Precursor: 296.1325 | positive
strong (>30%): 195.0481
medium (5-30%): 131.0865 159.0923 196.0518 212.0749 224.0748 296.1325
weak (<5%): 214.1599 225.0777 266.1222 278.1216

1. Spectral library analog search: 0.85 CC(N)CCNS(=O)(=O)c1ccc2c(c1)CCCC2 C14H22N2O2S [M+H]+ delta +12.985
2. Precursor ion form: [M+H]+
3. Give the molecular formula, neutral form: C15H21NO3S
4. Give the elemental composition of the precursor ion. C15H22NO3S+
5. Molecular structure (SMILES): CC1(CNS(=O)(=O)c2ccc3c(c2)CCCC3)COC1
6. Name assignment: N-[(3-methyloxetan-3-yl)methyl]-5,6,7,8-tetrahydronaphthalene-2-sulfonamide
7. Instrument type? Bruker timsTOF Pro 2
8. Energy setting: 20 eV
9. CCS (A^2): 167.4
